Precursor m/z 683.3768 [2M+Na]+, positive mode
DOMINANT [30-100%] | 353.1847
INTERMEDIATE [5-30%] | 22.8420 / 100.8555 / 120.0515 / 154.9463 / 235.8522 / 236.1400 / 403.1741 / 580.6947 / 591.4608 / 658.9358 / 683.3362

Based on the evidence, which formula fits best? C19H26N2O3. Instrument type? Bruker timsTOF Pro 2. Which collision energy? stepped 20/40/60 eV. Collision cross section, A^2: 267.5.
